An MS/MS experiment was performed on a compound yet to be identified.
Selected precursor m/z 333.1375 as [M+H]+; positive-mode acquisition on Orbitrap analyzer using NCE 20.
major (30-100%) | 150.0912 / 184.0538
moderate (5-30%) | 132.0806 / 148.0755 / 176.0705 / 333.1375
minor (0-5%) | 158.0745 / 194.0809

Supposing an [M+H]+ ion, M works out to 333.1375 - 1.0073 = 332.1302 Da.
Of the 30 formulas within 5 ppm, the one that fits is C16H20N4O2S (-1.4 ppm, RDBE 9).
Which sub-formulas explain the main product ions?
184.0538 C7H10N3OS+, loss of C9H11NO
176.0705 C10H10NO2+, loss of C6H11N3S
158.0745 C6H12N3S+, loss of C10H9NO2
150.0912 C9H12NO+, loss of C7H9N3OS
148.0755 C9H10NO+, loss of C7H11N3OS
132.0806 C9H10N+, loss of C7H11N3O2S
Give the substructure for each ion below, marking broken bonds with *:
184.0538 *C(=O)Nc1nnc(CCCC)s1
176.0705 *C(=O)N1CC(CO)c2ccccc21
158.0745 *Nc1nnc(CCCC)s1
150.0912 *N1CC(CO)c2ccccc21
Assigned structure CCCCc1nnc(NC(=O)N2CC(CO)c3ccccc32)s1; molecular formula C16H20N4O2S.
